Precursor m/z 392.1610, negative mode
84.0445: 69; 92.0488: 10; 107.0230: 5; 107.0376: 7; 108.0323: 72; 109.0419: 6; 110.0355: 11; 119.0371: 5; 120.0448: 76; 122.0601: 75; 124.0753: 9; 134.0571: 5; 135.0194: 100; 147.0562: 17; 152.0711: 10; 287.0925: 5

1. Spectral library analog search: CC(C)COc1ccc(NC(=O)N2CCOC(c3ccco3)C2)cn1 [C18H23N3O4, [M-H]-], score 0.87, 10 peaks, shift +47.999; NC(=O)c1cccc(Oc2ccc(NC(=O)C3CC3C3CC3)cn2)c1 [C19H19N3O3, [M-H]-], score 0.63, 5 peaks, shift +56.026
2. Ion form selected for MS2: [M-H]-
3. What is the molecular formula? C22H23N3O4
4. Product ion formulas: 135.0194 C6H3N2O2-, 122.0601 C7H8NO-, 120.0448 C7H6NO-
5. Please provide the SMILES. O=C(Nc1ccc(OCCc2ccccc2)nc1)N1CCOC(c2ccco2)C1
6. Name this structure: 2-(furan-2-yl)-N-[6-(2-phenylethoxy)pyridin-3-yl]morpholine-4-carboxamide
7. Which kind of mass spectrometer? Bruker timsTOF Pro 2
8. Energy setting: 40 eV
9. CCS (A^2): 233.6
